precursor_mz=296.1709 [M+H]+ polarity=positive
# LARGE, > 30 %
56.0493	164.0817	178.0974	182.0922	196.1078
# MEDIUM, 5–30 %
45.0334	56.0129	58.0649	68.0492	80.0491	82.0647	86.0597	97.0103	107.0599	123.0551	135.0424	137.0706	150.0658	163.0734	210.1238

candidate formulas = C12H25NO7 (+1.8 ppm), C13H21N5O3 (-2.8 ppm), C13H24ClF2N3 (+3.2 ppm); 6 CHNOPSFCl formulas within 5 ppm
formula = C13H21N5O3
smiles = COCc1nc(OC)cc(N2CCCN(C(N)=O)CC2)n1
instrument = Orbitrap ID-X
collision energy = 60% (normalized)
